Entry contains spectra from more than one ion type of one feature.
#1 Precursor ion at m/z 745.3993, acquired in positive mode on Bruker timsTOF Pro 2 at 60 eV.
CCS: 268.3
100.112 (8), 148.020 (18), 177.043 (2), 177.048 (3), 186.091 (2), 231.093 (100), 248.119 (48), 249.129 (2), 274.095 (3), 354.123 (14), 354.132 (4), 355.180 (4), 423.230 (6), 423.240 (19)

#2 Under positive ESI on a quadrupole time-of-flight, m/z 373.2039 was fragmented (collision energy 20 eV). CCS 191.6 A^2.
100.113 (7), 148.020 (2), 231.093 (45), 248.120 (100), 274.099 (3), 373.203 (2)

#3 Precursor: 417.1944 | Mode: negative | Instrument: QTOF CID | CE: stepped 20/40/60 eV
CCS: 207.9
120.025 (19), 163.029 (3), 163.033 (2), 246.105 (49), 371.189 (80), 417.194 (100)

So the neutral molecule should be 372.1960 from 745.3993 as [2M+H]+, 372.1966 from 373.2039 as [M+H]+, 372.1962 from 417.1944 as [M+HCOO]-.
Q: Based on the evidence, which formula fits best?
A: C20H25FN4O2
Q: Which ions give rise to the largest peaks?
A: from the [M+HCOO]- precursor, 371.189 C20H24FN4O2-; 246.105 C13H13FN3O-; 120.025 C7H3FN-
Q: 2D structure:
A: N#Cc1cc(C(=O)N2CCC(NC(=O)NC3CCCCC3)CC2)ccc1F
